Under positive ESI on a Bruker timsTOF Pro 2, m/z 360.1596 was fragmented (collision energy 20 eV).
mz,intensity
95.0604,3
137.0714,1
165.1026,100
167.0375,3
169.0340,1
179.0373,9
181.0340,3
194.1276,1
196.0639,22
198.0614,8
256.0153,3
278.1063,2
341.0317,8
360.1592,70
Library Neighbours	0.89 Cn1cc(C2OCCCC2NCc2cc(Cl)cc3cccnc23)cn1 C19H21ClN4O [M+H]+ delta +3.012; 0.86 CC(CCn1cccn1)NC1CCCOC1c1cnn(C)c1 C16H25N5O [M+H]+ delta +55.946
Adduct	[M+H]+
Neutral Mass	359.1513
Candidate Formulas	C16H27ClN3O2P (-1.7 ppm), C18H22ClN5O (+2.9 ppm), C13H22ClF4N5 (+6.5 ppm); 67 CHNOPSFCl formulas within 10 ppm
Formula	C18H22ClN5O
Precursor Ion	C18H23ClN5O+
Fragments	196.0639 C9H11ClN3+; 179.0373 C9H8ClN2+; 165.1026 C9H13N2O+
Smiles	Cn1cc(C2OCCCC2NCc2nc3cc(Cl)ccc3n2C)cn1
